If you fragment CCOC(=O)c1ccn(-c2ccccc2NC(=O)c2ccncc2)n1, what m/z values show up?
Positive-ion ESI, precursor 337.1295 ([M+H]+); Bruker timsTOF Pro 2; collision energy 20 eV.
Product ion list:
m/z 337.1300 (100)(C18H17N4O3+) 291.0881 (73)(C16H11N4O2+) 247.0983 (59)(C15H11N4+) 319.1198 (8)(C18H15N4O2+) 273.0785 (6)(C16H9N4O+) 309.0987 (6)(C16H13N4O3+) 106.0296 (5)(C6H4NO+) 186.0668 (3)(C10H8N3O+)
CCS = 181.3
